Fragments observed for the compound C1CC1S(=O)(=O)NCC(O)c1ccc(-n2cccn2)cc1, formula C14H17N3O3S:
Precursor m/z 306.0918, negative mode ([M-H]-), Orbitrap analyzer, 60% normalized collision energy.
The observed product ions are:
M/Z	RA	ion
173.0715	7.0	C10H9N2O-
171.0559	4.0	C10H7N2O-
162.0224	10.3	C5H8NO3S-
144.0450	75.9
143.0610	24.8	C9H7N2-
120.0120	86.3	C3H6NO2S-
116.0501	10.6	C8H6N-
105.0011	100.0	C3H5O2S-
93.9963	4.6	CH4NO2S-
79.9807	31.7	H2NO2S-
67.0297	13.9	C3H3N2-
63.9620	38.0	O2S-
